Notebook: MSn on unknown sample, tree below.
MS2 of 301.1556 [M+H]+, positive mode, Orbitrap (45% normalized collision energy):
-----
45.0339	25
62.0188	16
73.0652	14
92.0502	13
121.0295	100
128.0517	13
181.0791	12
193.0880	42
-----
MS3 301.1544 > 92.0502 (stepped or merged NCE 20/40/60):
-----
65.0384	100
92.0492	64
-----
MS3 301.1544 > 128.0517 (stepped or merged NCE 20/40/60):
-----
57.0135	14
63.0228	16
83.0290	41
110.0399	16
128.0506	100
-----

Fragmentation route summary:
C17H21N2O3+ -(C11H15NO3)-> C6H6N+
Q: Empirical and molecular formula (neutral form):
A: C17H20N2O3
Q: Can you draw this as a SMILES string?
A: c1ccc(C)c(C(CNC(=O)c2cc(C3CC3)on2)OC)c1
